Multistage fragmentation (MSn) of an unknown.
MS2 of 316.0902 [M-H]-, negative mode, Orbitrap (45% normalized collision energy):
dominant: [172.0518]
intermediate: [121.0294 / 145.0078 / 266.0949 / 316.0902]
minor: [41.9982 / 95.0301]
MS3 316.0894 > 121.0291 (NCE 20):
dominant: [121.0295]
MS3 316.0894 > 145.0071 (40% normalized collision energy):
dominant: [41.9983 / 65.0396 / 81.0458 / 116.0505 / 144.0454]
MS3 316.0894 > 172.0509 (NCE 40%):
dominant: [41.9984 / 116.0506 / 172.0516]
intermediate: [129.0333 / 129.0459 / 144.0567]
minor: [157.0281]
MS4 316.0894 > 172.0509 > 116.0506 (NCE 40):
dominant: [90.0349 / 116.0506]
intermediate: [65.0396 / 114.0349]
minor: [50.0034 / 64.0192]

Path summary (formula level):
C16H12F2N3O2- -(C9H7F2N3)-> C7H5O2-
C16H12F2N3O2- -(C7H6F2O)-> C9H6N3O- -(CN2O)-> C8H6N-
FORMULA	C16H13F2N3O2
SMILES	c1cc2c(C)[nH]nc2cc1NC(=O)c1cccc(OC(F)F)c1
